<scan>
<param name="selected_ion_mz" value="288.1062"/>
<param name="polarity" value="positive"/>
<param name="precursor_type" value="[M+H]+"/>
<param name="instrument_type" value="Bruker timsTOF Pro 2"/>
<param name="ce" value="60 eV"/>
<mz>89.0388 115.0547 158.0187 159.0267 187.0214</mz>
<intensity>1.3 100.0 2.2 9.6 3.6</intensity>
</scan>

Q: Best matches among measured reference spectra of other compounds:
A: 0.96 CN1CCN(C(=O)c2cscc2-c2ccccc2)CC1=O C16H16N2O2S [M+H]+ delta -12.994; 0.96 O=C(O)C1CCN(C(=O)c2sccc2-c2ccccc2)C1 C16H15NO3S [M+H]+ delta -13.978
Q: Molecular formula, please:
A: C16H17NO2S
Q: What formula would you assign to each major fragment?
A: 187.0214 C11H7OS+; 159.0267 C10H7S+
Q: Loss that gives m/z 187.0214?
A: C5H11NO
Q: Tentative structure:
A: CC1OCCC1NC(=O)c1cscc1-c1ccccc1
